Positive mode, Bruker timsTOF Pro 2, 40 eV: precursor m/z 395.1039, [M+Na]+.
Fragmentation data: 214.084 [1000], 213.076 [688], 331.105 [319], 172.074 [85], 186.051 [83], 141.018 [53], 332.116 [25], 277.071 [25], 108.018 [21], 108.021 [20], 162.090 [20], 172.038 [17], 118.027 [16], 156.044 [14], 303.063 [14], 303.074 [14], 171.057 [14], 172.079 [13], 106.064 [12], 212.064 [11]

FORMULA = C19H20N2O4S
GROUPS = amide; nitrile; benzene ring; furan
NAME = 5-[(2-cyanophenoxy)methyl]-N-[(1-methanesulfinylcyclobutyl)methyl]furan-2-carboxamide
SMILES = CS(=O)C1(CNC(=O)c2ccc(COc3ccccc3C#N)o2)CCC1
